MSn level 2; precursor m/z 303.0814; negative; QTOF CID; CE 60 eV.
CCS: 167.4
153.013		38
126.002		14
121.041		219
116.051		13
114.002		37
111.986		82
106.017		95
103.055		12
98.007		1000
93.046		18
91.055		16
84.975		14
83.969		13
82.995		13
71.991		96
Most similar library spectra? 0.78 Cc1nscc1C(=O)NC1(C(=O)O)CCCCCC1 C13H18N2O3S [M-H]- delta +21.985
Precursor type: [M-H]-
What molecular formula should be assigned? C15H16N2O3S
Notes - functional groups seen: carboxylic acid; amide; benzene ring
Structure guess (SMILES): c1ccccc1CC(C(=O)O)N(C)C(=O)c1csnc1C
